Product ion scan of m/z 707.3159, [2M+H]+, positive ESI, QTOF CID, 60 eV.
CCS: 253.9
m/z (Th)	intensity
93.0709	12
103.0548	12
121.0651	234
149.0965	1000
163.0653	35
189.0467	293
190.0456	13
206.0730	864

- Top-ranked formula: C20H20FN3O2
- What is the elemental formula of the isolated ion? C40H41F2N6O4+
- Fragmentation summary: 163.0653 C9H8FN2+; 149.0965 C10H13O+; 121.0651 C8H9O+
- Count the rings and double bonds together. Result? 12
- What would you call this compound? N-[1-(3-ethoxyphenyl)ethyl]-3-(2-fluorophenyl)-1H-pyrazole-4-carboxamide
- In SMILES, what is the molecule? CCOc1cccc(C(C)NC(=O)c2c[nH]nc2-c2ccccc2F)c1
